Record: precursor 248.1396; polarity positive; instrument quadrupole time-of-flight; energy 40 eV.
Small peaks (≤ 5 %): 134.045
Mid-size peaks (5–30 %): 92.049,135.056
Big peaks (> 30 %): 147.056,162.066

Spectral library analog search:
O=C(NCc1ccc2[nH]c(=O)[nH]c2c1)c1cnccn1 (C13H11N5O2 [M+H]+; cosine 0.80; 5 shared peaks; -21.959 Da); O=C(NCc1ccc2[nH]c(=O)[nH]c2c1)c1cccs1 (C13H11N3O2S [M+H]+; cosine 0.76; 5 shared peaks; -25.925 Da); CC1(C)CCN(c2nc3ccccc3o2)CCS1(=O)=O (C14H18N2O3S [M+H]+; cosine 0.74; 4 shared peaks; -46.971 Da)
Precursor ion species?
[M+H]+
Which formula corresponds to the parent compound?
C13H17N3O2
Proposed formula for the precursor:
C13H18N3O2+
Structure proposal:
CC(C)(C)C(=O)NCc1ccc2[nH]c(=O)[nH]c2c1
